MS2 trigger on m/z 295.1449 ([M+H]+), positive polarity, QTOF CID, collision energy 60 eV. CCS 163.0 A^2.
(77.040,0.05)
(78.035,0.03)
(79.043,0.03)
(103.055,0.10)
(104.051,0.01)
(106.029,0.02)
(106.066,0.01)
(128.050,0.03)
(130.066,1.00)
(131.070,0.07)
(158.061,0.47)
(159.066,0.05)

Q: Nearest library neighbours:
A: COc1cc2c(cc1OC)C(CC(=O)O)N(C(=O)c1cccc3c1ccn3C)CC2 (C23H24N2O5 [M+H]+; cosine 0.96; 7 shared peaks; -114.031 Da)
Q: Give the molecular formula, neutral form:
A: C18H18N2O2
Q: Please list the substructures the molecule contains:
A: alcohol; aniline nitrogen; benzene ring; pyridine; furan
Q: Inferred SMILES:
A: o1c(CNc2ccc(CCO)cc2)ccc1-c1cccnc1
